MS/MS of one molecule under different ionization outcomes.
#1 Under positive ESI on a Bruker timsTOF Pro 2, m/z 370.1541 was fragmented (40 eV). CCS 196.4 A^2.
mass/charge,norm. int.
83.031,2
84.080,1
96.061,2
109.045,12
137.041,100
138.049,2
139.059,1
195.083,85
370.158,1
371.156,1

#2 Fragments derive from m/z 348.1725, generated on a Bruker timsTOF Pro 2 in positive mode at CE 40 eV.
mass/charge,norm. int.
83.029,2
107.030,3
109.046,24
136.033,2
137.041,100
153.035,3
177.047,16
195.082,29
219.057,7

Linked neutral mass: 347.1649 from 370.1541 as [M+Na]+; 347.1652 from 348.1725 as [M+H]+
Composition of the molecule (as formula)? C18H22FN3O3
Annotate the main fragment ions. from the [M+Na]+ precursor, 195.083 C11H12FO2+, 137.041 C8H6FO+, 109.045 C7H6F+
Annotated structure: Cc1nc(C2CCCN2C(=O)c2ccc(F)c(COC(C)C)c2)no1
